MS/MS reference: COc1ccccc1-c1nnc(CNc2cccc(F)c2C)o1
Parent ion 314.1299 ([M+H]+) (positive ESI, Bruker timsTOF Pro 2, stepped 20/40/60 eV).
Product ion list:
Product m/z | 77.0385 | 83.0292 | 109.0453 | 111.0604 | 135.0445 | 138.0718 | 177.0665 | 314.1303
I(rel) | 9 | 4 | 23 | 4 | 74 | 76 | 100 | 19
Ion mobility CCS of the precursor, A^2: 172.8
